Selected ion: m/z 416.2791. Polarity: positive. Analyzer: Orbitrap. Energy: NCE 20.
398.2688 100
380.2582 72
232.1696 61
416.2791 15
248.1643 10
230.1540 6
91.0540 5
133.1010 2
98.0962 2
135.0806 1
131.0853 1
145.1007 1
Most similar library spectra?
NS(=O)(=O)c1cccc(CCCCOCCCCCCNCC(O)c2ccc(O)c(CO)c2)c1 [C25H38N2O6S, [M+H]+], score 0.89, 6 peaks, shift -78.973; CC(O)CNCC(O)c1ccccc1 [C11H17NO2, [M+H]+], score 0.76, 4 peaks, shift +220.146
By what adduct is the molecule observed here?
[M+H]+
Which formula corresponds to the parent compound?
C25H37NO4
What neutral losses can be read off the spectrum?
H2O (water) to 398.2688; H4O2 (two waters) to 380.2582
Proper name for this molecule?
salmeterol
Putative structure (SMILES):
OCc1cc(C(O)CNCCCCCCOCCCCc2ccccc2)ccc1O
